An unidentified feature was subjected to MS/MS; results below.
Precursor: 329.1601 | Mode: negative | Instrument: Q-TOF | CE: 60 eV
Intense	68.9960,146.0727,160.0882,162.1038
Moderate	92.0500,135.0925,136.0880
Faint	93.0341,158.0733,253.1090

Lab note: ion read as [M-H]-, so M = 329.1601 + 1.0073 = 330.1674 Da.
Within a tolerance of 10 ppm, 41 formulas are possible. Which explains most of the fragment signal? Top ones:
C10H19FN10O2 -0.8 ppm, 87%
C15H21F3N4O +1.9 ppm, 99%
C11H23N8O2P -2.4 ppm, 87%
C13H18N10O +2.6 ppm, 87%
C17H22N4O3 -5.5 ppm, 87%
Assigning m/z 68.9960 as CF3- works for C15H21F3N4O; the same peak has no subformula in C13H18N10O.
We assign C15H21F3N4O, which fits the MS/MS peaks best (+1.9 ppm; RDBE = 6).
Main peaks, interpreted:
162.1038 C9H12N3-, loss of C6H8F3NO
160.0882 C9H10N3-, loss of C6H10F3NO
146.0727 C8H8N3-, loss of C7H12F3NO
136.0880 C7H10N3-, loss of C8H10F3NO
135.0925 C8H11N2-, loss of C7H9F3N2O
92.0500 C6H6N-, loss of C9H14F3N3O
68.9960 CF3-, loss of C14H20N4O
Cleaved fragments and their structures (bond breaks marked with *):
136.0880 *N(*)c1nc(C)nc(C)c1C
68.9960 *C(F)(F)F
Hit: N-(2,2,2-trifluoroethyl)-1-(2,5,6-trimethylpyrimidin-4-yl)piperidine-3-carboxamide, C15H21F3N4O, Cc1nc(C)c(C)c(N2CCCC(C(=O)NCC(F)(F)F)C2)n1
